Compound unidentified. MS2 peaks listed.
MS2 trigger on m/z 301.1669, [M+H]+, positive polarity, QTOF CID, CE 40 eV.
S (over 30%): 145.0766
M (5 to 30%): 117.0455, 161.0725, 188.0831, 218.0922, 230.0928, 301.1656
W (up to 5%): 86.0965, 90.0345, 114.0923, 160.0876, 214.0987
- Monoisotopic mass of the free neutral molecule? 300.1586
- How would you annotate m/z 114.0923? C6H12NO+
- Neutral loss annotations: C4H9NO (morpholine) to 214.0987
- Formula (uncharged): C16H20N4O2
- What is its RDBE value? 9
- Notes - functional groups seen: tertiary amine; pyridine; morpholine
- Structure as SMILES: CC1CN(C)CC(c2nc(-c3cc(C4CC4)ccn3)no2)O1
- Annotated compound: (2R,6R)-2-[3-(4-cyclopropylpyridin-2-yl)-1,2,4-oxadiazol-5-yl]-4,6-dimethylmorpholine
